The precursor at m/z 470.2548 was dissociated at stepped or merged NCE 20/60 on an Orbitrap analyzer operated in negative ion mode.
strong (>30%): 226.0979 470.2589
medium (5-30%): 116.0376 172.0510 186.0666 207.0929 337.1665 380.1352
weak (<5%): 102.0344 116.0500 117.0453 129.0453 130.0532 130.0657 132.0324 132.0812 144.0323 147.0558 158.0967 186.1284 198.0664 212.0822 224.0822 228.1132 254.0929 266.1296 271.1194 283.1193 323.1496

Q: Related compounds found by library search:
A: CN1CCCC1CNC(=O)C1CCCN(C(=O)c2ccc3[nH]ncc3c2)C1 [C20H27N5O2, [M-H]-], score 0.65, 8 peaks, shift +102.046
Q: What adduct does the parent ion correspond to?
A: [M-H]-
Q: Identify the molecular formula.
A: C28H33N5O2
Q: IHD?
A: 15
Q: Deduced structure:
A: CC1Cc2ccccc2N1C1CCN(C(=O)C2CCCN(C(=O)c3ccc4[nH]ncc4c3)C2)CC1
